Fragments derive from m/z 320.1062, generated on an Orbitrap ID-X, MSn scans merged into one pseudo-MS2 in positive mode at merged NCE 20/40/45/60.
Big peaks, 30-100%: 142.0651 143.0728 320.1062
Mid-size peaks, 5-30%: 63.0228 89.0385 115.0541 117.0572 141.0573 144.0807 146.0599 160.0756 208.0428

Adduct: [M+H]+
Formula: C15H17N3O3S
Fragments: 208.0428 C10H10NO2S+, 144.0807 C10H10N+, 143.0728 C10H9N+, 142.0651 C10H8N+
Smiles: Cc1ccc(S(=O)(=O)N(C)C2CCNC2=O)c2cccnc12
